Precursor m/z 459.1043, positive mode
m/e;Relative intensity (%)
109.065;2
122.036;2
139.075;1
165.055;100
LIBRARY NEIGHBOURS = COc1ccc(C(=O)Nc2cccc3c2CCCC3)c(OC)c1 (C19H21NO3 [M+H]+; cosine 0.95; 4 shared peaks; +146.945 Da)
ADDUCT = [M+H]+
NEUTRAL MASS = 458.0970
FORMULA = C22H22N2O5S2
FRAGMENTS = 165.055 C9H9O3+
GROUPS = amide, methoxy, aniline nitrogen, sulfonamide, benzene ring, thiophene
SMILES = c1cc(NC(=O)c2ccc(OC)cc2OC)cc2c1CCCN2S(=O)(=O)c1cccs1
INSTRUMENT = Orbitrap ID-X
COLLISION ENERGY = NCE 60
